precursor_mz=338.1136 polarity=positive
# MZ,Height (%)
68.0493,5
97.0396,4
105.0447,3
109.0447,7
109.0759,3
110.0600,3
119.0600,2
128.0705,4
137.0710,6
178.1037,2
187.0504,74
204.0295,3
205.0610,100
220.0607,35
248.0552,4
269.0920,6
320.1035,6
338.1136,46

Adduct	[M+H]+
Formula	C18H15N3O4
Neutral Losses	H2O (water) to 320.1035
Smiles	Cc1ccc2ncc(C(=O)Nc3ccc4c(c3)OCCO4)c(=O)n2c1
Instrument	Orbitrap ID-X
Collision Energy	NCE 30
